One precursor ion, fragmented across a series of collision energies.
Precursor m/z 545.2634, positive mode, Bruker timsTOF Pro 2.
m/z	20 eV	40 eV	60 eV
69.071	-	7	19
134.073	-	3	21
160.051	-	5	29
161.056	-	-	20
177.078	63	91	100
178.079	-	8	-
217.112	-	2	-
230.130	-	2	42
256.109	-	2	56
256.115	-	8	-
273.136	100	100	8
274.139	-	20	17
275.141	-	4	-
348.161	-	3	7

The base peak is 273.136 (C14H17N4O2+) when the collision energy is low and 177.078 (C8H9N4O+) when it is high.
{"adduct": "[2M+H]+", "fragments": "273.136 C14H17N4O2+; 256.109 C14H14N3O2+; 230.130 C13H16N3O+; 177.078 C8H9N4O+; 160.051 C8H6N3O+; 134.073 C7H8N3+; 69.071 C5H9+", "formula": "C14H16N4O2", "smiles": "CC(c1nc(-c2ccc(NC(N)=O)cc2)no1)C1CC1"}
